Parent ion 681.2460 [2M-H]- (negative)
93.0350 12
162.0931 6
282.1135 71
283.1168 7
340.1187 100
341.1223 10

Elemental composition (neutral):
C19H19NO5
Which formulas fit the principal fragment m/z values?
340.1187 C19H18NO5-, 282.1135 C17H16NO3-, 162.0931 C10H12NO-, 93.0350 C6H5O-
Assigned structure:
CC1CCN(C(=O)c2ccc(OCC(=O)O)cc2)c2c(O)cccc21
MS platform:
Bruker timsTOF Pro 2
Energy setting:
20/40/60 eV combined
CCS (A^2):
252.3
